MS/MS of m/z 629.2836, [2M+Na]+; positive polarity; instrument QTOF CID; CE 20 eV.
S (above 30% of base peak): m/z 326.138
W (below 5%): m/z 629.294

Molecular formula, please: C17H21NO4.
